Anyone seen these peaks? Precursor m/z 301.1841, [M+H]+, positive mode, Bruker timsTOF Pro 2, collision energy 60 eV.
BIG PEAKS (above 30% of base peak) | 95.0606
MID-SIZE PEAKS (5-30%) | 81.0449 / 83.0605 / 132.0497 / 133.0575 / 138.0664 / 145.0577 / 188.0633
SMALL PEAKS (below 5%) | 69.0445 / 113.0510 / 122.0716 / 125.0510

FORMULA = C14H22F2N4O
NAME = 1-{2-[1-(difluoromethyl)-1H-imidazol-2-yl]ethyl}-3-[(1-methylcyclopentyl)methyl]urea
SMILES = C1CCC(C)(CNC(=O)NCCc2nccn2C(F)F)C1
